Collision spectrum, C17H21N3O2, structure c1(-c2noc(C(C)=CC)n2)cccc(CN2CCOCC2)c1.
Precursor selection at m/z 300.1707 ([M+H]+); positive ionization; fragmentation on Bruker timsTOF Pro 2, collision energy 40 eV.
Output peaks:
83.0496|0.05
116.0501|0.06
131.0608|0.04
132.0448|0.31
213.1027|1.00
CCS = 182.0
